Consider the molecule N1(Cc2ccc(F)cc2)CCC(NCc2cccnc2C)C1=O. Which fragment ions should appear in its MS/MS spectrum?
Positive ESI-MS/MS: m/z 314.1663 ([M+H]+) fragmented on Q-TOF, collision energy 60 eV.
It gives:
- picco 106.0657: 100
- picco 77.0393: 25
- picco 79.0549: 18
- picco 78.0346: 13
- picco 109.0453: 7
- picco 93.0579: 5
- picco 108.0811: 3
